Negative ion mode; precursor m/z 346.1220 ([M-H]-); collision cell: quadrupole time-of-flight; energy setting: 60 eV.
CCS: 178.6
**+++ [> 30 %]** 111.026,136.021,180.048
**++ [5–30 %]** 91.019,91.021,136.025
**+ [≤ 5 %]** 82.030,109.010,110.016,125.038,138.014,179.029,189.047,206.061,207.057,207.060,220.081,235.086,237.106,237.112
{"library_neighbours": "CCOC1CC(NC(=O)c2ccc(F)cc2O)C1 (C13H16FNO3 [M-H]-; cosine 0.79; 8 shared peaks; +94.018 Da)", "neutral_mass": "347.1281", "candidate_formulas": "C17H18FN3O4 (+3.3 ppm), C15H15F2N7O (-3.9 ppm), C10H27ClN5O2PS (-5.4 ppm); 72 CHNOPSFCl formulas within 10 ppm", "formula": "C17H18FN3O4", "precursor_ion": "C17H17FN3O4-", "smiles": "Cc1cc(C(=O)N2CCCC(NC(=O)c3cccc(F)c3O)C2)on1"}
